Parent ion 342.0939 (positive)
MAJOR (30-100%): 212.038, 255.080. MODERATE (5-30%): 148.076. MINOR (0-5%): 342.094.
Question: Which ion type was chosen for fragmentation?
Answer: [M+H]+
Question: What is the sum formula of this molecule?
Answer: C14H19N3O3S2
Question: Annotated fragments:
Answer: 255.080 C11H15N2O3S+, 212.038 C9H10NO3S+, 148.076 C9H10NO+
Question: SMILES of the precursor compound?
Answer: CCSC1=NCCN1C(=O)c1ccc(S(=O)(=O)N(C)C)cc1
Question: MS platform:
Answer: Orbitrap ID-X
Question: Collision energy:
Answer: NCE 30
